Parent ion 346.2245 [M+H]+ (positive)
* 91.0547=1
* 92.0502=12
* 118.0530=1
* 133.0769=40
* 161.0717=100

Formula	C18H27N5O2
Precursor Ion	C18H28N5O2+
Smiles	c12ccccc1n(CC(=O)NCCCN1CCN(C)CC1)c(=O)n2C
Instrument	Bruker timsTOF Pro 2
Collision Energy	60 eV
Ccs	181.2
